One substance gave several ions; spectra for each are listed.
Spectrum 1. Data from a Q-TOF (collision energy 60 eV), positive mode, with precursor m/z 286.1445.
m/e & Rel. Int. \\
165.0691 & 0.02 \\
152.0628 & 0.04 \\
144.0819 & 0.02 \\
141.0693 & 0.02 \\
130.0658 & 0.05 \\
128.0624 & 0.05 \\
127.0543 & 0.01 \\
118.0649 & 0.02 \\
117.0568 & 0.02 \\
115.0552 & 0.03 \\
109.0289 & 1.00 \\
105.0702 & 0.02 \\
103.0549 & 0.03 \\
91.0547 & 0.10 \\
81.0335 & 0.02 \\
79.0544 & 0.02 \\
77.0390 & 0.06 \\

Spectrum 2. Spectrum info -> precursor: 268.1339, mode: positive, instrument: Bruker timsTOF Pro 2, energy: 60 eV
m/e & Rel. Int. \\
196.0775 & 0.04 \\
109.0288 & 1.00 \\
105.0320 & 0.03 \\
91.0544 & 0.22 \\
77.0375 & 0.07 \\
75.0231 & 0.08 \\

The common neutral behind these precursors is 285.1372 from 286.1445 as [M+H]+; 285.1372 from 268.1339 as [M+H-H2O]+.
Best-fit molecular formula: C17H19NO3. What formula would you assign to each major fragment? from the [M+H-H2O]+ precursor, 196.0775 C13H10NO+, 109.0288 C6H5O2+, 91.0544 C7H7+, 77.0375 C6H5+, 75.0231 C6H3+. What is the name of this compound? 2-methyl-4-(5-methylfuran-2-carbonyl)-6-phenylmorpholine. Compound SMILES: Cc1ccc(C(=O)N2CC(C)OC(c3ccccc3)C2)o1.
